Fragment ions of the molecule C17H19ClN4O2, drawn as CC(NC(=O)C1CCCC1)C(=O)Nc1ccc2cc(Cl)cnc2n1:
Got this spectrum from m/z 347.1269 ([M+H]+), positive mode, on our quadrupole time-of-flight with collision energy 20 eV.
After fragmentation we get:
140.1075 <5> C8H14NO+ / 168.1023 <5> C9H14NO2+ / 180.0330 <100> C8H7ClN3+ / 347.1279 <5> C17H20ClN4O2+
